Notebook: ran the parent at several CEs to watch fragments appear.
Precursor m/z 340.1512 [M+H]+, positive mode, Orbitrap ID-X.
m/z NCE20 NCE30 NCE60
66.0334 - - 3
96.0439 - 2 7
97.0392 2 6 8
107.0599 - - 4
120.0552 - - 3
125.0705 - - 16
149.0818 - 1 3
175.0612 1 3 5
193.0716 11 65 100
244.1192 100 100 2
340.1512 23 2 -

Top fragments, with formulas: 244.1192 C12H14N5O+, 125.0705 C6H9N2O+. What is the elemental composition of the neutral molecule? C16H17N7O2. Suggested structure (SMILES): Cc1cc(C)n2nc(C(=O)N3CCC(Oc4ncccn4)C3)nc2n1.
